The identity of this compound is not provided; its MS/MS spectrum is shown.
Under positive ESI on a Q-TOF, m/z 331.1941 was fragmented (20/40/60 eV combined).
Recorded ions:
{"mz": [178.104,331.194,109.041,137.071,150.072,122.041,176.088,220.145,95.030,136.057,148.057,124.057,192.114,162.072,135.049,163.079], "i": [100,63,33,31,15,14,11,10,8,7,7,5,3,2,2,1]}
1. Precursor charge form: [M+H]+
2. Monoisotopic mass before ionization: 330.1856
3. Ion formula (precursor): C18H24FN4O+
4. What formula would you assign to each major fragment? 178.104 C11H13FN+, 137.071 C7H9N2O+, 109.041 C5H5N2O+
5. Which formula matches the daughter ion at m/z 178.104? C11H13FN+
6. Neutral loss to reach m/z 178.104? C7H11N3O
7. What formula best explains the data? C18H23FN4O
8. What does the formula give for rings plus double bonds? 9
9. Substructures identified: amide; aniline nitrogen; benzene ring; piperidine; pyrazole; aryl fluoride
10. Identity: 1-ethyl-N-[1-(3-fluorophenyl)piperidin-3-yl]-3-methyl-1H-pyrazole-5-carboxamide
11. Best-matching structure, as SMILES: C(C)n1nc(C)cc1C(=O)NC1CCCN(c2cccc(F)c2)C1
